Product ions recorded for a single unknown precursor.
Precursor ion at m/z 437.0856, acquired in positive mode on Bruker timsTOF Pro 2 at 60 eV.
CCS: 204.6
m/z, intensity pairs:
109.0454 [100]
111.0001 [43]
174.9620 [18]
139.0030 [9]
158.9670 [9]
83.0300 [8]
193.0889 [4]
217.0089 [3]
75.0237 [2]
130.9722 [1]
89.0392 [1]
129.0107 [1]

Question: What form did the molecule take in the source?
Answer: [M+H]+
Question: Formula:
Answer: C19H18ClFN4O3S
Question: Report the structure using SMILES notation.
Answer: O=C(CCCS(=O)(=O)c1ccc(Cl)cc1)Nc1ncn(Cc2cccc(F)c2)n1
